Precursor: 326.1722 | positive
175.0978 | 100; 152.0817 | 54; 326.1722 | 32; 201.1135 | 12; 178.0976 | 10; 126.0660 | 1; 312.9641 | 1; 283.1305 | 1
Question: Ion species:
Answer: [M+H]+
Question: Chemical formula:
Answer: C16H19N7O
Question: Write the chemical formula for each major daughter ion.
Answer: 201.1135 C11H13N4+; 178.0976 C9H12N3O+; 175.0978 C9H11N4+; 152.0817 C7H10N3O+
Question: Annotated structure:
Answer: COc1ccnc(N2CCN(c3nccn4nc(C)cc34)CC2)n1
Question: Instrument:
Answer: Orbitrap ID-X
Question: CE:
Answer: NCE 30
